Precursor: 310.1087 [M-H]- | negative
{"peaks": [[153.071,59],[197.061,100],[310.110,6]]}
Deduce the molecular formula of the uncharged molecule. C18H17NO4
Determine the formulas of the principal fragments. 153.071 C12H9-
Structure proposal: O=C(O)C1COCCN1C(=O)c1ccc(-c2ccccc2)cc1
MS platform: Bruker timsTOF Pro 2
Energy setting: 20/40/60 eV combined
CCS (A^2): 182.2
